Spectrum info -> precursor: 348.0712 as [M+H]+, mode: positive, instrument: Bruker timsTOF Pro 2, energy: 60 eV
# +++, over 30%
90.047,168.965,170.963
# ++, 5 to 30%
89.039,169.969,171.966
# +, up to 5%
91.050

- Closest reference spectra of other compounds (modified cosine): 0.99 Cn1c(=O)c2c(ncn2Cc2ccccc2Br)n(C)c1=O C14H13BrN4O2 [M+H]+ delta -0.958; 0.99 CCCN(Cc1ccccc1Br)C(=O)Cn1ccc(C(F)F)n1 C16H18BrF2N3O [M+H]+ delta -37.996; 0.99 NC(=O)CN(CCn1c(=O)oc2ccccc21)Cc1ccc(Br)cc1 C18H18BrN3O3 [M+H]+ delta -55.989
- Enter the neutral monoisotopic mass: 347.0633
- Formula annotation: C16H18BrN3O
- Assign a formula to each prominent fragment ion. 168.965 C7H6Br+; 90.047 C7H6+; 89.039 C7H5+
- What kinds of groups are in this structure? amide; benzene ring; imidazole; aryl bromide
- Title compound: N-[(2-bromophenyl)methyl]-N-[2-(1H-imidazol-1-yl)ethyl]cyclopropanecarboxamide
- Report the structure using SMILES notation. O=C(C1CC1)N(CCn1ccnc1)Cc1ccccc1Br
